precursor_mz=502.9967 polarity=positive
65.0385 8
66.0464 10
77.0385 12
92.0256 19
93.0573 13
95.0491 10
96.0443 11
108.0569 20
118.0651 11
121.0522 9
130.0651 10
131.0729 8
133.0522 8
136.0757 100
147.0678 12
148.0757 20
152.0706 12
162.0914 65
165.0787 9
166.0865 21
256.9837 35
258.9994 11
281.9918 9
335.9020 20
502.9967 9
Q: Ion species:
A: [M+H]+
Q: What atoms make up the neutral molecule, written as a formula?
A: C22H20Br2N2O2
Q: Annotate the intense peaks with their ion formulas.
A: 256.9837 C13H8BrN+, 166.0865 C9H12NO2+, 162.0914 C10H12NO+, 148.0757 C9H10NO+, 136.0757 C8H10NO+
Q: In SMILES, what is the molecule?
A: COc1cccc(NCC(O)Cn2c3ccc(Br)cc3c3cc(Br)ccc32)c1
Q: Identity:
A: P7C3-OMe
Q: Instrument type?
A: Orbitrap ID-X, MSn scans merged into one pseudo-MS2
Q: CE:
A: NCE 20/30/40/60 merged
